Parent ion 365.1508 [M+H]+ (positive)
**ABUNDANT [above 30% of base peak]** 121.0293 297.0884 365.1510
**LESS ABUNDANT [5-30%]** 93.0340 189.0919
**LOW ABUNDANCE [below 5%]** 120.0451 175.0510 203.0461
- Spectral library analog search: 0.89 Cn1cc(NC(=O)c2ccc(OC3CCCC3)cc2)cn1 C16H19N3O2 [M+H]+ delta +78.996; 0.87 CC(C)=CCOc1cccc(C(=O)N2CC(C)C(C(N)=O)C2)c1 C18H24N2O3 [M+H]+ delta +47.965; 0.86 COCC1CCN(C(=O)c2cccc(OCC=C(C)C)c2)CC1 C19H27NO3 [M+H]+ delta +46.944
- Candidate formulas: C13H24F4N2O3S (-2.3 ppm), C21H20N2O4 (+3.3 ppm), C11H21F5N6S (-9.2 ppm); 94 CHNOPSFCl formulas within 10 ppm
- Which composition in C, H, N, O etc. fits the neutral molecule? C21H20N2O4
- Fragment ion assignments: 297.0884 C16H13N2O4+; 189.0919 C12H13O2+; 121.0293 C7H5O2+; 93.0340 C6H5O+
- Annotated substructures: amide; imide; benzene ring
- Write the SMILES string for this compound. c1cc(OC2CCCC2)ccc1C(=O)Nc1ccc2c(c1)C(=O)N(C)C2=O
- Exam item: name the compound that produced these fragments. 4-(cyclopentyloxy)-N-(2-methyl-1,3-dioxo-2,3-dihydro-1H-isoindol-5-yl)benzamide
- MS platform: Bruker timsTOF Pro 2
- CE: 20/40/60 eV combined
- CCS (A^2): 200.4
